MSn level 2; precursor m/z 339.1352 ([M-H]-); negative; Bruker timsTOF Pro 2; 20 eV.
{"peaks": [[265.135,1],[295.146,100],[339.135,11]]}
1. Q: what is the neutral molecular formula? C19H20N2O4
2. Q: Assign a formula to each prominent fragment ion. 295.146 C18H19N2O2-
3. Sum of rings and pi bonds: 11
4. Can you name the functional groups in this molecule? carboxylic acid, amide, methoxy, benzene ring, pyridine
5. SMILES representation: COc1ccc(C(NC(=O)c2ccc(C(=O)O)c(C)n2)C2CC2)cc1
